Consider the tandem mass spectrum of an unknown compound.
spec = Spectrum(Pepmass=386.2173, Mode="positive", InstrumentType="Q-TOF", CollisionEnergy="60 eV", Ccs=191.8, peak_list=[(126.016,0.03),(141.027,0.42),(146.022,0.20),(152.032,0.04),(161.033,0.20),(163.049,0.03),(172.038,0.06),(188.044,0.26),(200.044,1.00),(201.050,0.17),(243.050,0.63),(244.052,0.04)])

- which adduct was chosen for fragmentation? [M+H]+
- Chemical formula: C18H26F3N5O
- Best-matching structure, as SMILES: CC(C)CN(CC(C)(C)C)C(=O)NCc1nnc2ccc(C(F)(F)F)cn12
